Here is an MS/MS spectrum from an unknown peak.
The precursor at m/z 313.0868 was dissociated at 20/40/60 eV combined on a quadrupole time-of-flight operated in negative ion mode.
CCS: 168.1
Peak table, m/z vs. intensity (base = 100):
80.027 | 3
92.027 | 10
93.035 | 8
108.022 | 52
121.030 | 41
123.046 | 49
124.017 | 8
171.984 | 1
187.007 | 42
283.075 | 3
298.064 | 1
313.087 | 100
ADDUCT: [M-H]-
FORMULA: C13H18N2O5S
GROUPS: phenol; methoxy; secondary amine; sulfonamide; benzene ring
SMILES: COc1cccc(O)c1S(=O)(=O)N1CC(NC2COC2)C1
